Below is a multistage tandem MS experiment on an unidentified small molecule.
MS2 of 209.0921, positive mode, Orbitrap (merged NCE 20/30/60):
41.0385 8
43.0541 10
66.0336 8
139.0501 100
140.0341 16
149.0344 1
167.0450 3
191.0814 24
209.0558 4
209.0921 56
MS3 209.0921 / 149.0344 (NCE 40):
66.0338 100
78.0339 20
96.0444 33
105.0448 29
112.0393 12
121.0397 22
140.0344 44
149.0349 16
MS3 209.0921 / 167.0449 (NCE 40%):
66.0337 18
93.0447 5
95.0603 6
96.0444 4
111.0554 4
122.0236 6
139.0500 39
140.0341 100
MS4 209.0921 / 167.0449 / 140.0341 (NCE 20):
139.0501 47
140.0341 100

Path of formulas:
C10H13N2O3+, minus C3H8O gives C7H5N2O2+
C10H13N2O3+, minus C3H6 gives C7H7N2O3+, minus CHN gives C6H6NO3+
Adduct: [M+H]+
Formula: C10H12N2O3
Name: 2-isobutyramidoisonicotinic acid
Smiles: CC(C)C(=O)Nc1cc(C(=O)O)ccn1
